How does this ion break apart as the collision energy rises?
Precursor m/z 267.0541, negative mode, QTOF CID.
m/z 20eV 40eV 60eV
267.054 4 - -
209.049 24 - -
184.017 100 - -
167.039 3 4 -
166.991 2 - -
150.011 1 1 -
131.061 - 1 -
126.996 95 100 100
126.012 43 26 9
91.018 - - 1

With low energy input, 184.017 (C8H7ClNO2-) is the prominent product ion; with high energy input, 126.996 (C6H4ClO-) is.
Ionized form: [M-H]-. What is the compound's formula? C12H13ClN2O3. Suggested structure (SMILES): O=C1CC(NC(=O)COc2ccc(Cl)cc2)CN1.
